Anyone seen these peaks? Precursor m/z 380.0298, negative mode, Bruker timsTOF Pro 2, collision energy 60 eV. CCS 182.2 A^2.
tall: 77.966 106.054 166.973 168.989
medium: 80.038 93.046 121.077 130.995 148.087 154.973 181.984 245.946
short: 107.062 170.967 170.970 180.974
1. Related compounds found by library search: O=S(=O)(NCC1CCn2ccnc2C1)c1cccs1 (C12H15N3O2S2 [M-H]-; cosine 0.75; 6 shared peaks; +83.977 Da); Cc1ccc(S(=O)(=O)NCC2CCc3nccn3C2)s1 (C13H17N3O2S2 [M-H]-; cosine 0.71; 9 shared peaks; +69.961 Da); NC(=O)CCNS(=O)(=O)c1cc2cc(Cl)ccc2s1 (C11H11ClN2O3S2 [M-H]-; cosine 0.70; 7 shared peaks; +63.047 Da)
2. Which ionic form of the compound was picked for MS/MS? [M-H]-
3. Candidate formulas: C16H16ClN3O2S2 (-0.4 ppm), C10H11F3N7O2PS (-3.6 ppm), C13H9ClFN7O4 (-4.7 ppm), C11H22ClFNO4PS2 (-7.8 ppm), C19H12NO6P (-8.3 ppm); 175 CHNOPSFCl formulas within 10 ppm
4. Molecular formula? C16H16ClN3O2S2
5. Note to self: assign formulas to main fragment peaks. 168.989 C8H6ClS-, 166.973 C8H4ClS-, 77.966 NO2S-
6. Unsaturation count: 10
7. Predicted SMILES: O=S(=O)(c1csc2ccc(Cl)cc12)N1CCCCC1c1ncc[nH]1
